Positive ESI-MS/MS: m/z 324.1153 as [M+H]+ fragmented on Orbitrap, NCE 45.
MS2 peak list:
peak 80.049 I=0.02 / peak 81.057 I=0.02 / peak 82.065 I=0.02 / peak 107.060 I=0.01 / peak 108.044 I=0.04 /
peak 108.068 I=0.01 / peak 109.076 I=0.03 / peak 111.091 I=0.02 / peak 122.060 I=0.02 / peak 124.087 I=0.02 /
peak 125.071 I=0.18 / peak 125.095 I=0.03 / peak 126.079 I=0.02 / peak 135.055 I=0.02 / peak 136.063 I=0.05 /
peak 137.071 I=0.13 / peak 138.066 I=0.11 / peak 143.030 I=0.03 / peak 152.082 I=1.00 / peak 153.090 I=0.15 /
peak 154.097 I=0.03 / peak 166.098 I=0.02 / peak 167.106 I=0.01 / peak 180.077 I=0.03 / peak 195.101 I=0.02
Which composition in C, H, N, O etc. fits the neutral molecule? C15H15F2N3O3. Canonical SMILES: Cn1[nH]c(=O)c2c1CN(C(=O)COc1cc(F)cc(F)c1)CC2.
